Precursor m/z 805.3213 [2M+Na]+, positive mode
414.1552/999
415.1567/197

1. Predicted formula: C21H21N5O3
2. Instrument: Bruker timsTOF Pro 2
3. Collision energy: 20/40/60 eV combined
4. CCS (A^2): 272.7
